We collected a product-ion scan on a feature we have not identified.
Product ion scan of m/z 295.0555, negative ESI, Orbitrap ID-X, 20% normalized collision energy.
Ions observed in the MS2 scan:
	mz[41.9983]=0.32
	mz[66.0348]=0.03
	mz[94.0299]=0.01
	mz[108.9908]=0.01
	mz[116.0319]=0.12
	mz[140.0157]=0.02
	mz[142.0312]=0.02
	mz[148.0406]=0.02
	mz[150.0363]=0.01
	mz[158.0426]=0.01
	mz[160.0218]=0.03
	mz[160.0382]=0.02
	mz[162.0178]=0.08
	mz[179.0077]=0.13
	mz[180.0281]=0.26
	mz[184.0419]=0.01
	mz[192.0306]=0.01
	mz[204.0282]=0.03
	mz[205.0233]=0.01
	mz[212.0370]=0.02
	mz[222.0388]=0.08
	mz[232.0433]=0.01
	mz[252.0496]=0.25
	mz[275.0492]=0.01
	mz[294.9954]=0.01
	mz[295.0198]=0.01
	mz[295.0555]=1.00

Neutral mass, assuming [M-H]-: 295.0555 + 1.0073 = 296.0628 Da.
We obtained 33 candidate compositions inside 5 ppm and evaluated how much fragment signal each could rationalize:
C10H11F3N2O5 +2.6 ppm, 99%
C8H13F5N2O2S +3.3 ppm, 75%
C6H16ClF2N4O3P +3.8 ppm, 81%
C10H14F2N2O4S -4.9 ppm, 55%
C8H16N4O4S2 +5.0 ppm, 82%
Peak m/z 275.0492 is consistent with C10H9F2N2O5-, a subformula of C10H11F3N2O5 but not of C8H16N4O4S2.
C10H11F3N2O5 accounts for the largest share of fragment intensity and is selected (+2.6 ppm, RDBE 5).
Peak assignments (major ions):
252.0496 C9H9F3NO4-, loss of CHNO
222.0388 C8H7F3NO3-, loss of C2H3NO2
204.0282 C8H5F3NO2-, loss of C2H5NO3
179.0077 C5H2F3N2O2-, loss of C5H8O3
41.9983 CNO-, loss of C9H10F3NO4; cyanate
Matched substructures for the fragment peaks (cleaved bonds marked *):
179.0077 *n1cc(C(F)(F)F)c(=O)[nH]c1=O
Verdict: Trifluridine, formula C10H11F3N2O5, SMILES O=c1[nH]c(=O)n(C2CC(O)C(CO)O2)cc1C(F)(F)F.
